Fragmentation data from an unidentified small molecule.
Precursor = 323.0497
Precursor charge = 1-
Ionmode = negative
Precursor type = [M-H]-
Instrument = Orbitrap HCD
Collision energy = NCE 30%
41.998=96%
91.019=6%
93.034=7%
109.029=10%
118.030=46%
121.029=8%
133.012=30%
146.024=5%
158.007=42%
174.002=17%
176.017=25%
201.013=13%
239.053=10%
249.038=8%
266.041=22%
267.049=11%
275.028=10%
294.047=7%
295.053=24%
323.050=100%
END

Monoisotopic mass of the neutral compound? 324.0569. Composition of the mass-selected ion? C17H11N2O3S-. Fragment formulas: 158.007 C9H4NS-; 118.030 C7H4NO-; 41.998 CNO-. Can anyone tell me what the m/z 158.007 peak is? C9H4NS-. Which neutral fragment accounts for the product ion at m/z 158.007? C8H7NO3. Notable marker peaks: 41.998 = cyanate. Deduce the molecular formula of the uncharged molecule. C17H12N2O3S. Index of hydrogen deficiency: 13. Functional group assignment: amide, benzene ring, thiophene. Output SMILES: O=C(NN=Cc1ccc2c(c1)OCO2)c1csc2ccccc12.
